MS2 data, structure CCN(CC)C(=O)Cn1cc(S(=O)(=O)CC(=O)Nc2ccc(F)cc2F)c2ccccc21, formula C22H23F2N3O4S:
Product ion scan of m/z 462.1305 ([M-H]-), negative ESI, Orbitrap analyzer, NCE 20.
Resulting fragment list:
(307.111,999), (78.985,172) <CH3O2S->, (462.130,64) <C22H22F2N3O4S->, (142.065,52), (208.043,36), (333.090,35) <C16H17N2O4S->, (207.035,30)
